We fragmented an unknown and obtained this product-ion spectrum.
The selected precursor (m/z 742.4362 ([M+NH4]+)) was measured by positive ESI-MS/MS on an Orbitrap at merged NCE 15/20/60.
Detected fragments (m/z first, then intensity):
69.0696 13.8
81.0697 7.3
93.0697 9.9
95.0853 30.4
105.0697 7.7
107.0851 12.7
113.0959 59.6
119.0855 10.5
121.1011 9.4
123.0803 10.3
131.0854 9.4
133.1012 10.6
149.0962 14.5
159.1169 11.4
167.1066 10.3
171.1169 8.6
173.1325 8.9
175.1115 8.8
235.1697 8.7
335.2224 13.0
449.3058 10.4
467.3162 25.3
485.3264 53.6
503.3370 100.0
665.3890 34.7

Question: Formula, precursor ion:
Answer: C38H64NO13+
Question: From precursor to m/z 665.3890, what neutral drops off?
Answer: C2H7NO2
Question: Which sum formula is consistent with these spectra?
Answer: C38H60O13
Question: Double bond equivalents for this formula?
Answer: 9
Question: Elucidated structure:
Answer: CC(=O)OC(C)(C)CCC(=O)C(C)(O)C1C(O)CC2(C)C3CC=C4C(CC(O)C(OC5OC(CO)C(O)C(O)C5O)C4(C)C)C3(C)C(=O)CC12C
